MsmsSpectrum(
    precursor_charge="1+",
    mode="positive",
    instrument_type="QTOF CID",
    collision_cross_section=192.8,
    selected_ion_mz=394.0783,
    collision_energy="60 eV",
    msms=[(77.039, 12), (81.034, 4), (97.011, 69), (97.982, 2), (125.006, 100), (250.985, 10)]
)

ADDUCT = [M+H]+
PRECURSOR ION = C18H20NO5S2+
DIAGNOSTIC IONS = 77.039 = phenyl
FORMULA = C18H19NO5S2
RDBE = 10
SMILES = CC1C(C(=O)O)CCCN1C(=O)c1ccc(S(=O)(=O)c2ccccc2)s1
